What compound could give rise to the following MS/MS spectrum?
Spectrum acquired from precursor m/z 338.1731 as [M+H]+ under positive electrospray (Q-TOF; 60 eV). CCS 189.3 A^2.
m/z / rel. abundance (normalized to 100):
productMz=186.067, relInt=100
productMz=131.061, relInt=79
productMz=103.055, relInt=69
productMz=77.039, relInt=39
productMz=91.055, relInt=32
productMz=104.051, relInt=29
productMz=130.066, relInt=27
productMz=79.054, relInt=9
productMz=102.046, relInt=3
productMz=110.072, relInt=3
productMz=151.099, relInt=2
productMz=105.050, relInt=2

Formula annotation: C17H19N7O
Translate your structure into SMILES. CCc1nnc2n1CCN(C(=O)c1cnn(-c3cccc(C)c3)n1)C2
Identify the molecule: 4-{3-ethyl-5H,6H,7H,8H-[1,2,4]triazolo[4,3-a]pyrazine-7-carbonyl}-2-(3-methylphenyl)-2H-1,2,3-triazole
